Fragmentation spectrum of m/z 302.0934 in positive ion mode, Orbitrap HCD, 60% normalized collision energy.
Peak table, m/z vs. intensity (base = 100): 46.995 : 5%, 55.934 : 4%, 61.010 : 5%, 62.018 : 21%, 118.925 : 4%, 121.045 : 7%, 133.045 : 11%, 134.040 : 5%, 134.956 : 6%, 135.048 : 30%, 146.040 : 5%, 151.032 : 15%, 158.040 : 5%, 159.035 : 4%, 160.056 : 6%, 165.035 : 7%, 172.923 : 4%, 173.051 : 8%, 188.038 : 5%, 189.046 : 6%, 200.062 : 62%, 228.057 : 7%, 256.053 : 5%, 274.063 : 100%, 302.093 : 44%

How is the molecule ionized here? [M+H]+. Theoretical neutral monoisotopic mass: 301.0863. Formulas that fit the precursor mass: C12H17Cl2N5 (+0.1 ppm), C15H12FN3O3 (-0.5 ppm), C7H14ClF2N7O2 (-1.4 ppm), C10H12F5N3O2 (+3.8 ppm), C10H21ClFN3S2 (+3.9 ppm); 23 CHNOPSFCl formulas within 5 ppm. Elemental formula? C15H12FN3O3. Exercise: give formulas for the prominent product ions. 274.063 C13H9FN3O3+, 256.053 C13H7FN3O2+, 228.057 C12H7FN3O+, 200.062 C11H7FN3+. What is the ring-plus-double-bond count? 11. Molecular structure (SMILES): CCOC(=O)c1cn2cc(-c3ccc(F)cc3)[nH]c(=O)c2n1.
